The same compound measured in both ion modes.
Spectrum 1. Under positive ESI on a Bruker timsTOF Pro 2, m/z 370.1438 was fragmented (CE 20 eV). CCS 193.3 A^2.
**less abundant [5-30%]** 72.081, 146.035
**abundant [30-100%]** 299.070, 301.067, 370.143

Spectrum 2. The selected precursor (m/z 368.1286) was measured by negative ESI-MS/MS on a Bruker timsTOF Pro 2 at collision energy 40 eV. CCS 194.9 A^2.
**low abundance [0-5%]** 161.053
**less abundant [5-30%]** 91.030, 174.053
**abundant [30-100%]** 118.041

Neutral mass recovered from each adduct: 369.1365 from 370.1438 as [M+H]+, 369.1359 from 368.1286 as [M-H]-.
{"formula": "C19H20ClN5O", "fragments": "from the [M+H]+ precursor, 299.070 C15H12ClN4O+; 146.035 C7H4N3O+; 72.081 C4H10N+", "name": "N-[2-(3-chlorophenyl)-2-(pyrrolidin-1-yl)ethyl]-[1,2,4]triazolo[4,3-a]pyridine-6-carboxamide", "smiles": "O=C(NCC(c1cccc(Cl)c1)N1CCCC1)c1ccc2nncn2c1"}
